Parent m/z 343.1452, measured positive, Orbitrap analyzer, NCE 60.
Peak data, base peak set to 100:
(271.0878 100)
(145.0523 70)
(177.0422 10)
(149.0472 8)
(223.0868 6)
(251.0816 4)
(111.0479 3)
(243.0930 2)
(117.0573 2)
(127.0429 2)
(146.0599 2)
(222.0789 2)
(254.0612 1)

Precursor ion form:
[M+H]+
Which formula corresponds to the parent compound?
C19H19FN2O3
Exam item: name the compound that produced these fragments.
1-((4-(4-amino-2-fluorophenoxy)quinolin-7-yl)oxy)-2-methylpropan-2-ol
Give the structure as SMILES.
CC(C)(O)COc1ccc2c(Oc3ccc(N)cc3F)ccnc2c1
